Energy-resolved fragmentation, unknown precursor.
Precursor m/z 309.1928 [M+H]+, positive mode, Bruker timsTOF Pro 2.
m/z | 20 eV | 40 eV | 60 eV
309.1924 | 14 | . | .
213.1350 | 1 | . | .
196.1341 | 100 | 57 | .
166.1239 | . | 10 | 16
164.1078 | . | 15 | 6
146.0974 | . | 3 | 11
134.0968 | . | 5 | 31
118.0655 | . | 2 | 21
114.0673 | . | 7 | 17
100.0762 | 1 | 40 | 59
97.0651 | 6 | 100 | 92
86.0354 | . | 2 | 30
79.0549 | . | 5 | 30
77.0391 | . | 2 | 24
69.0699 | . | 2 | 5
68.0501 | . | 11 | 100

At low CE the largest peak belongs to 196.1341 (C11H18NO2+); by high CE, 68.0501 (C4H6N+) is largest.
Question: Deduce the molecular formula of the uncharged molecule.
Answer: C15H24N4O3
Question: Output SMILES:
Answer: CCn1c(C2CC(OC)CN2CC2=CCCOC2)n[nH]c1=O
